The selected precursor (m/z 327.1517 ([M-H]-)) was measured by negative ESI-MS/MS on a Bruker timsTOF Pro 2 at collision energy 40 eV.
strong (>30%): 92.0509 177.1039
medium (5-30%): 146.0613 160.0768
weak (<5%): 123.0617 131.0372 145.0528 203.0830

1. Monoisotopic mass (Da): 328.1587
2. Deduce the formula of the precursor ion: C19H20FN2O2-
3. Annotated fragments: 177.1039 C10H13N2O-, 160.0768 C10H10NO-, 146.0613 C9H8NO-, 131.0372 C8H5NO-, 92.0509 C6H6N-
4. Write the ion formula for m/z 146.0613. C9H8NO-
5. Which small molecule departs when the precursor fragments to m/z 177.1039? C9H7FO
6. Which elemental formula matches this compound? C19H21FN2O2
7. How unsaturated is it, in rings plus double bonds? 10
8. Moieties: amide, benzene ring, aryl fluoride
9. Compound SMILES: CC(C(=O)NC(C)(C)C(=O)Nc1ccccc1)c1ccccc1F
